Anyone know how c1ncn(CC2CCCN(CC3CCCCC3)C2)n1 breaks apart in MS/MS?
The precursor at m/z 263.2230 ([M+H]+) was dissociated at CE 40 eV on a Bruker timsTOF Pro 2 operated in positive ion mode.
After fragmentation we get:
69.0703   74 <C5H9+>; 97.1015   183 <C7H13+>; 98.0967   999 <C6H12N+>; 112.1124   183 <C7H14N+>; 140.1437   212 <C9H18N+>; 167.1293   366 <C8H15N4+>; 194.1905   216 <C13H24N+>; 263.2231   298 <C15H27N4+>
Collision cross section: 168.3
